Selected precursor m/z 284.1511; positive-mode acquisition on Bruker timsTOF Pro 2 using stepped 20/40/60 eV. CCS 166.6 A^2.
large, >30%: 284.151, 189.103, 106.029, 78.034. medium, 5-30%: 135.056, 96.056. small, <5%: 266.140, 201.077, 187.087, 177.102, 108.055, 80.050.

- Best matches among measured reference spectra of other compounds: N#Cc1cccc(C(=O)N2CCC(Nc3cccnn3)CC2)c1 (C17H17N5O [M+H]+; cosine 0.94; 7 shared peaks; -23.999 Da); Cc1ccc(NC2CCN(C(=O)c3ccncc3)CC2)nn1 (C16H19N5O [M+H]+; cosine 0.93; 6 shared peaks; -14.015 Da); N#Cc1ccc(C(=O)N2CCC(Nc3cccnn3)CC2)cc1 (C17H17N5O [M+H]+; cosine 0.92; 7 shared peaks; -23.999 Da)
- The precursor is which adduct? [M+H]+
- What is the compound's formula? C15H17N5O
- Any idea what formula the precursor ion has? C15H18N5O+
- Which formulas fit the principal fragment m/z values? 189.103 C11H13N2O+; 135.056 C7H7N2O+; 106.029 C6H4NO+; 96.056 C4H6N3+; 78.034 C5H4N+
- In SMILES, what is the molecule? c1cc(C(=O)N2CCC(Nc3cccnn3)CC2)ccn1
